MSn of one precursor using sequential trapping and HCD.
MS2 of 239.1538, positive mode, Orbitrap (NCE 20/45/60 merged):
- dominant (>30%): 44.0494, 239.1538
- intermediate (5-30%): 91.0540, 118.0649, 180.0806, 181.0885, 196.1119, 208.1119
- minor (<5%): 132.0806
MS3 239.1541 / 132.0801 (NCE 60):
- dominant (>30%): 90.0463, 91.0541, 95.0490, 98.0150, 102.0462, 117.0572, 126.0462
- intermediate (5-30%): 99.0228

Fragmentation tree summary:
C16H19N2+, minus C7H9N gives C9H10N+
- Adduct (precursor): [M+H]+
- Molecular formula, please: C16H18N2
- Annotation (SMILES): CN1Cc2c(N)cccc2C(c2ccccc2)C1
- Annotated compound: Nomifensine
